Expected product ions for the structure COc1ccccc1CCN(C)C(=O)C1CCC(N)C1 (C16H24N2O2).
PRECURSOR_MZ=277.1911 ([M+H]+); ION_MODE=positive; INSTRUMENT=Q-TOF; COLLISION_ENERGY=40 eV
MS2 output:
strong (>30%): 105.0702 135.0816
medium (5-30%): 77.0394 79.0548 84.0810 112.0763
weak (<5%): 103.0548 120.0590 166.1227 200.1178
CCS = 163.4
